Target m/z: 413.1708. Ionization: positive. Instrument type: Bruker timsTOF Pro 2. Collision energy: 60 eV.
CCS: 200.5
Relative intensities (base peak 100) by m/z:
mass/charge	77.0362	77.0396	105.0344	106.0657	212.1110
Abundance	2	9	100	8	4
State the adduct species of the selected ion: [M+Na]+
Chemical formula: C21H22N6O2
Give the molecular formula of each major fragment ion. 106.0657 C7H8N+; 105.0344 C7H5O+; 77.0396 C6H5+
Title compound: 1-benzoyl-2-methyl-N-[(1-phenyl-1H-1,2,3,4-tetrazol-5-yl)methyl]pyrrolidine-2-carboxamide
Propose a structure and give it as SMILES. CC1(C(=O)NCc2nnnn2-c2ccccc2)CCCN1C(=O)c1ccccc1
